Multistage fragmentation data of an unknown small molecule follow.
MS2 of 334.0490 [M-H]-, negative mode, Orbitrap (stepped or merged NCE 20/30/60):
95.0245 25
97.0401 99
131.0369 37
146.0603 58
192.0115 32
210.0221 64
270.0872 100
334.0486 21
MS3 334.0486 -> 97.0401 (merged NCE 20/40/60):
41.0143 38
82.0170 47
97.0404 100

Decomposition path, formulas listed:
C14H12N3O5S- -(C10H7NO4S)-> C4H5N2O-
Formula	C14H13N3O5S
Class	Organoheterocyclic compounds > Benzothiazines
Smiles	Cc1cc(NC(=O)C2=C(O)c3ccccc3S(=O)(=O)N2C)no1
Name	isoxicam
